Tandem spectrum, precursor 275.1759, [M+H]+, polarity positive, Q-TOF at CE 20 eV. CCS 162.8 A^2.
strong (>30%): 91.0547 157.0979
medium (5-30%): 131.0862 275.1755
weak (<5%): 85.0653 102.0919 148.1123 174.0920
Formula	C16H22N2O2
Groups	urea; benzene ring
Smiles	CC1CN(C(=O)NC2CCCOC2)C1c1ccccc1
